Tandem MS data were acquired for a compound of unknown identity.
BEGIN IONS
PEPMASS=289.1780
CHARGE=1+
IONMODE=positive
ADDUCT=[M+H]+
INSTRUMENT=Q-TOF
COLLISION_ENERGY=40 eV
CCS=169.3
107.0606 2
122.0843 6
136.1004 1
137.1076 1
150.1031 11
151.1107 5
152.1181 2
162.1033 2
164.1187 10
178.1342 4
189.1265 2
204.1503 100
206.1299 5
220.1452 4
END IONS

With [M+H]+ as the ion type, we get M = 289.1780 - 1.0073 = 288.1707.
Mass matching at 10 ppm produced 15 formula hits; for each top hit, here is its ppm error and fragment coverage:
C11H21FN6O2 -1.0 ppm, 100%
C16H23F3O +2.2 ppm, 92%
C14H20N6O +3.0 ppm, 100%
C18H24O3 -6.3 ppm, 93%
Coverage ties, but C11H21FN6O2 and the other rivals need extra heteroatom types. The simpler C14H20N6O is right (+3.0 ppm; RDBE 8).
Which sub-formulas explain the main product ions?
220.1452 C12H18N3O+, loss of C2H3N3
206.1299 C11H16N3O+, loss of C3H5N3
204.1503 C12H18N3+, loss of C2H3N3O
178.1342 C10H16N3+, loss of C4H5N3O
164.1187 C9H14N3+, loss of C5H7N3O
150.1031 C8H12N3+, loss of C6H9N3O
122.0843 C7H10N2+, loss of C7H11N4O
Product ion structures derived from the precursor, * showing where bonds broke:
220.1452 *CC1(O)CCN(c2cc(CC)nc(C)n2)C1
206.1299 *C1(O)CCN(c2cc(CC)nc(C)n2)C1
204.1503 *CC1(*)CCN(c2cc(CC)nc(C)n2)C1
178.1342 *CCN(C*)c1cc(CC)nc(C)n1
Candidate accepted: CCc1cc(N2CCC(O)(Cn3ccnn3)C2)nc(C)n1, C14H20N6O.
